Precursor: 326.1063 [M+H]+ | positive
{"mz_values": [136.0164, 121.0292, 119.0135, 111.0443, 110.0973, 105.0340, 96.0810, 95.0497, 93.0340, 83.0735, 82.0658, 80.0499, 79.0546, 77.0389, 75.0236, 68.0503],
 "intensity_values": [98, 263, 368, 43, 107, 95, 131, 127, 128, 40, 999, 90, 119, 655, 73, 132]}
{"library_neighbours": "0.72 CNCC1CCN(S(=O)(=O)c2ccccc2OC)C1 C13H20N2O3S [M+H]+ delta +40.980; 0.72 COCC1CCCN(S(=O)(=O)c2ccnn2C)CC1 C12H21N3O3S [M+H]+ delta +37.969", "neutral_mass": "325.0984", "candidate_formulas": "C14H17FN3O3P (-0.4 ppm), C15H19NO5S (+1.9 ppm), C11H10F3N9 (-6.5 ppm); 58 CHNOPSFCl formulas within 10 ppm", "formula": "C15H19NO5S", "smiles": "C=CC1CCN(S(=O)(=O)c2ccc(C(=O)O)cc2OC)CC1", "instrument": "Bruker timsTOF Pro 2", "collision_energy": "60 eV", "ccs": "171.5"}
